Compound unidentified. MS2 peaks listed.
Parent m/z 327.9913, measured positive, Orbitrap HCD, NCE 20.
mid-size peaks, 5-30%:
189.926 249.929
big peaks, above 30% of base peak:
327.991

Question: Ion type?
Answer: [M+Na]+
Question: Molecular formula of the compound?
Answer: C10H8BrN7
Question: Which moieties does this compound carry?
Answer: pyrazole, pyrimidine, aryl bromide
Question: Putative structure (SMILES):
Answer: Nc1nc(-n2cccn2)nc(-n2cccn2)c1Br
Question: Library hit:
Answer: Taminadenant
